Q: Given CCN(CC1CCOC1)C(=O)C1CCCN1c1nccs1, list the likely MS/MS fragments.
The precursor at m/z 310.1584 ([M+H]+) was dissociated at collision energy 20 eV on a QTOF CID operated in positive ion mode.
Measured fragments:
strong (>30%): 181.044 [C8H9N2OS+] 153.049 [C7H9N2S+] 310.159 [C15H24N3O2S+]
medium (5-30%): 183.040
